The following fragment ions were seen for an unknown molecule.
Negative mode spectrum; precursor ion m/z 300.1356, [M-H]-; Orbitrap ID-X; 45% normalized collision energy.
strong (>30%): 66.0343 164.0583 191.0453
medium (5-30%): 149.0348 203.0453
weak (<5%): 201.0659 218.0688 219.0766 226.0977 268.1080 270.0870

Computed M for [M-H]-: 300.1356 + 1.0073 = 301.1429
Q: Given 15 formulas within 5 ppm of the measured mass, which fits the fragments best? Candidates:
C8H21ClFN7O2 -0.2 ppm, 79%
C16H19N3O3 +0.8 ppm, 100%
C14H21F2N3S +1.5 ppm, 49%
C13H20FN3O4 -3.0 ppm, 63%
C10H20N7O2P +4.2 ppm, 67%
Given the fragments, C16H19N3O3 is the most plausible formula (+0.8 ppm; RDBE 9).
Peak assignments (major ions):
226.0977 C13H12N3O-, loss of C3H6O2
218.0688 C11H10N2O3-, loss of C5H8N
203.0453 C10H7N2O3-, loss of C6H11N
201.0659 C11H9N2O2-, loss of C5H9NO
191.0453 C9H7N2O3-, loss of C7H11N
164.0583 C8H8N2O2-, loss of C8H10NO
66.0343 C4H4N-, loss of C12H14N2O3
Substructures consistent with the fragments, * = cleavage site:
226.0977 *Nc1ccc(*)c(NC(=O)CCn2cccc2)c1
201.0659 *CCC(=O)Nc1cc(NC(C)=O)ccc1*
66.0343 *n1cccc1
Spectrum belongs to N-[5-(acetylamino)-2-methoxyphenyl]-3-(1H-pyrrol-1-yl)propanamide (C16H19N3O3); structure given as COc1ccc(NC(C)=O)cc1NC(=O)CCn1cccc1.
